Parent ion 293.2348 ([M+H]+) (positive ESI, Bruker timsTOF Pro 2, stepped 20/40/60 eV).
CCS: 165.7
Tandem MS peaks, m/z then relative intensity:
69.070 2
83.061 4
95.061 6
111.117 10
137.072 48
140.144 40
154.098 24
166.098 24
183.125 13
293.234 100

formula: C16H28N4O
smiles: CC1CCC(NCC(Cc2cnn(C)c2)C(N)=O)C(C)C1
name: 3-[(2,4-dimethylcyclohexyl)amino]-2-[(1-methyl-1H-pyrazol-4-yl)methyl]propanamide
